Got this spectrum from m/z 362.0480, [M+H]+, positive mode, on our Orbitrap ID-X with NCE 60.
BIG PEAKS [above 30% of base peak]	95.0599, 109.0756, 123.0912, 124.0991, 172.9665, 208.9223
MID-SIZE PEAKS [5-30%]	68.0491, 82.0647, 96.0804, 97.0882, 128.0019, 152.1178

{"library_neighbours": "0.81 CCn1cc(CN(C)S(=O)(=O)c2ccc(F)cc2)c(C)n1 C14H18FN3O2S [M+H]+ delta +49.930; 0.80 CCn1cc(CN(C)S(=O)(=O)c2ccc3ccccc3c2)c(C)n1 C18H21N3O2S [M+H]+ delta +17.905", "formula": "C14H17Cl2N3O2S", "smiles": "CCn1ncc(CN(C)S(=O)(=O)c2cc(Cl)ccc2Cl)c1C", "name": "2,5-dichloro-N-[(1-ethyl-5-methyl-1H-pyrazol-4-yl)methyl]-N-methylbenzenesulfonamide"}
